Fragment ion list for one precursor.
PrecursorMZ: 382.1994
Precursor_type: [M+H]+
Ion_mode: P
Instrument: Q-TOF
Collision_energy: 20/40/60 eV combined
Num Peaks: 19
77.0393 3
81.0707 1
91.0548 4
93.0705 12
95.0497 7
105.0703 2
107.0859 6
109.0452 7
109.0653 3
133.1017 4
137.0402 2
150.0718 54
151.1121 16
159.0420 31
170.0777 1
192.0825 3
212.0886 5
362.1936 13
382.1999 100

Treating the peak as [M+H]+ leaves a neutral of 382.1994 - 1.0073 = 381.1921 Da.
56 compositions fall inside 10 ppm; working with C21H26F3NO2 (+1.5 ppm; RDBE 8).
Consistent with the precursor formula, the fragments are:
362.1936 C21H26F2NO2+, loss of hydrogen fluoride (FH)
212.0886 C11H12F2NO+, loss of C10H15FO
159.0420 C8H6F3+, loss of C13H21NO2
151.1121 C10H15O+, loss of C11H12F3NO
150.0718 C9H9FN+, loss of C12H18F2O2
133.1017 C10H13+, loss of C11H14F3NO2
109.0452 C7H6F+, loss of C14H21F2NO2
107.0859 C8H11+, loss of C13H16F3NO2
95.0497 C6H7O+, loss of C15H20F3NO
Structural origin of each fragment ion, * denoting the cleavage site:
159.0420 *Cc1ccccc1C(F)(F)F
151.1121 *C12CC3CC(C1)CC(O)(C3)C2
133.1017 *C12CC3CC(C1)CC(*)(C3)C2
Compound: 2-(3-hydroxyadamantan-1-yl)-N-methyl-N-{[2-(trifluoromethyl)phenyl]methyl}acetamide. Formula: C21H26F3NO2. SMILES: CN(Cc1ccccc1C(F)(F)F)C(=O)CC12CC3CC(CC(O)(C3)C1)C2.
